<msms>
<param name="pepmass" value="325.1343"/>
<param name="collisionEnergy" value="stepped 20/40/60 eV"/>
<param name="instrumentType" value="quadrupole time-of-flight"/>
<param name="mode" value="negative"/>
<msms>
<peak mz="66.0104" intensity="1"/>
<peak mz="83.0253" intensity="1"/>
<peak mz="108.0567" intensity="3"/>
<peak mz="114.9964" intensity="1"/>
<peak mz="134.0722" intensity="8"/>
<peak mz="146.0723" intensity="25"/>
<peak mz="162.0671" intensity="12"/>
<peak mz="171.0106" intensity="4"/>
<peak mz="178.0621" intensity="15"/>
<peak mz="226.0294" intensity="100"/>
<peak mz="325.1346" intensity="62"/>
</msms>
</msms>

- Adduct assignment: [M-H]-
- Candidate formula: C14H22N4O3S
- How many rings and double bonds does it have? 6
- Structure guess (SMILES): CC(C(=O)N1CCCCCC1)S(=O)(=O)c1n[nH]c(C2CC2)n1
